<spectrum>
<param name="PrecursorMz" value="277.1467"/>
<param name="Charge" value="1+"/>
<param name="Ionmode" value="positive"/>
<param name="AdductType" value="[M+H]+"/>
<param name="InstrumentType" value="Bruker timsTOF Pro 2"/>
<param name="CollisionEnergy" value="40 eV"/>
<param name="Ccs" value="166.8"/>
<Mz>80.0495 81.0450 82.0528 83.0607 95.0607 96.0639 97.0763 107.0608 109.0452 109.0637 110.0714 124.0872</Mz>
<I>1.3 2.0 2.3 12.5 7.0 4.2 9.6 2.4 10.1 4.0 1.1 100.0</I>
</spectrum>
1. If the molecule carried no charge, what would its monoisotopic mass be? 276.1386
2. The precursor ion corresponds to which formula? C14H18FN4O+
3. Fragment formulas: 124.0872 C6H10N3+, 109.0452 C7H6F+, 95.0607 C5H7N2+, 83.0607 C4H7N2+
4. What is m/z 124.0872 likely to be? C6H10N3+
5. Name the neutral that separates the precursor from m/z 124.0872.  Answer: C8H8FNO
6. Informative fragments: 109.0452 = fluorobenzyl
7. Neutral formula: C14H17FN4O
8. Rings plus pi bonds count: 8
9. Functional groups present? amide; aniline nitrogen; benzene ring; pyrazole; aryl fluoride
10. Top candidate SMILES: CC(Nc1cnn(C)c1)C(=O)NCc1ccccc1F
11. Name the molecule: N-[(2-fluorophenyl)methyl]-2-[(1-methyl-1H-pyrazol-4-yl)amino]propanamide
